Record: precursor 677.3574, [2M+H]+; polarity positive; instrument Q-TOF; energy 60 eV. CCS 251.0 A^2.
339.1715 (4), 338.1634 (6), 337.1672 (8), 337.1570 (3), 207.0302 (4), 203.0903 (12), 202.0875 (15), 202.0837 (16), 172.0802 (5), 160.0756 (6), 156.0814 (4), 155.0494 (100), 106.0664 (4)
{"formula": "C19H22N4O2", "fragments": "337.1672 C19H21N4O2+; 155.0494 C11H7O+", "smiles": "c1cccc2ccc(C(=O)NC(C)(C)c3noc(CN(C)C)n3)cc12"}
